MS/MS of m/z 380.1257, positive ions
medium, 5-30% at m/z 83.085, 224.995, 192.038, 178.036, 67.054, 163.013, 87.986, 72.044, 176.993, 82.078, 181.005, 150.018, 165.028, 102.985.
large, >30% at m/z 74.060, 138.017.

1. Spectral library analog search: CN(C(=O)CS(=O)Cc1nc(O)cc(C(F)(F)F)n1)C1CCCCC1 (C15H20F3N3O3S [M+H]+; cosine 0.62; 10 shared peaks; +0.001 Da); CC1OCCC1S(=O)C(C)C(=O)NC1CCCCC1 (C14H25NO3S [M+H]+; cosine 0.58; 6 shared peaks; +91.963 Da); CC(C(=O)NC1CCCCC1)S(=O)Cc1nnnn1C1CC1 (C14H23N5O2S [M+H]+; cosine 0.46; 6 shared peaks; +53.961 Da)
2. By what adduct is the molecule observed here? [M+H]+
3. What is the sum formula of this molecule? C15H20F3N3O3S
4. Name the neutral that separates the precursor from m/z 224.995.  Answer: C9H17NO
5. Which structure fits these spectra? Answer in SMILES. FC(F)(F)c1cc(O)nc(CS(=O)C(C)C(=O)NC2CCCCC2)n1
6. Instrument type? Bruker timsTOF Pro 2
7. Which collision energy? 60 eV
8. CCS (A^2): 180.6
